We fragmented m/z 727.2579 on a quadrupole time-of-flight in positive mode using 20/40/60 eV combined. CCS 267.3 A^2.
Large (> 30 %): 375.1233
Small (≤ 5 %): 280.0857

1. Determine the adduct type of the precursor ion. [2M+Na]+
2. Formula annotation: C19H17FN4O2
3. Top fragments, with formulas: 375.1233 C19H17FN4NaO2+, 280.0857 C14H12FN3NaO+
4. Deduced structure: O=C(c1ccn(-c2ccccc2F)n1)N1CCC(Oc2ccccn2)C1
5. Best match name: 2-({1-[1-(2-fluorophenyl)-1H-pyrazole-3-carbonyl]pyrrolidin-3-yl}oxy)pyridine
